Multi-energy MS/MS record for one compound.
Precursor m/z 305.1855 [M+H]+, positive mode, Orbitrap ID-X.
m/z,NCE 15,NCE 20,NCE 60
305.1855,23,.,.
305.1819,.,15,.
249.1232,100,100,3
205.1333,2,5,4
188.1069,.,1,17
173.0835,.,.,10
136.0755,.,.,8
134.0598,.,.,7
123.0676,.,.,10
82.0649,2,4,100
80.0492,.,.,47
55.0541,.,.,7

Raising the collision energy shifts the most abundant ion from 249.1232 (C13H17N2O3+) to 82.0649 (C5H8N+).
Note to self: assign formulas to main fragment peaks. 249.1232 C13H17N2O3+, 188.1069 C12H14NO+, 123.0676 C7H9NO+, 82.0649 C5H8N+, 80.0492 C5H6N+. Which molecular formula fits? C17H24N2O3. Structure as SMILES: COc1ccccc1N1CC2CC1CN2C(=O)OC(C)(C)C.
